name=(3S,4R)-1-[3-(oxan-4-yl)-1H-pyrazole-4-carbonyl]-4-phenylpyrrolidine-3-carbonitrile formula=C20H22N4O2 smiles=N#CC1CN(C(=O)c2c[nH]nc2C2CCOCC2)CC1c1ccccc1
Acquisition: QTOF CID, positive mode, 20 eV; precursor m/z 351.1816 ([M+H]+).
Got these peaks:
mz,intensity,formula
133.076,12,C8H9N2+
151.087,4,C8H11N2O+
161.071,6,C9H9N2O+
179.082,100,C9H11N2O2+
321.170,3,C19H21N4O+
333.171,4,C20H21N4O+
351.182,31,C20H23N4O2+
